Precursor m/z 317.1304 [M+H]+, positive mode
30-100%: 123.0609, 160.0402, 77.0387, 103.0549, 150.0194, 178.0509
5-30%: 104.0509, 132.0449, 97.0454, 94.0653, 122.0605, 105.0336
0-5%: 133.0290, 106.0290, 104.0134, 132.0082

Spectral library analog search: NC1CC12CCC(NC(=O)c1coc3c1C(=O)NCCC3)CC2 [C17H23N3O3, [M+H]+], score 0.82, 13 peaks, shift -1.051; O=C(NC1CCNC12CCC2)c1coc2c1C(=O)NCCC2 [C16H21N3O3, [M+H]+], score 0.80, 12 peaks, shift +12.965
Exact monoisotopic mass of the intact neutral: 316.1223
Candidate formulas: C17H17FN2O3 (+2.5 ppm), C14H22Cl2N4 (+3.1 ppm), C10H22F2N4OS2 (+8.9 ppm); 53 CHNOPSFCl formulas within 10 ppm
Give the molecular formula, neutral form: C17H17FN2O3
Main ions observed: 178.0509 C9H8NO3+, 150.0194 C7H4NO3+, 132.0449 C8H6NO+, 123.0609 C8H8F+, 77.0387 C6H5+
Which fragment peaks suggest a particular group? 77.0387 = phenyl
Structure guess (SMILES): Cc1ccc(CNC(=O)c2coc3c2C(=O)NCCC3)cc1F
Instrument: Bruker timsTOF Pro 2
Collision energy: 60 eV
Collision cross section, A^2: 176.8
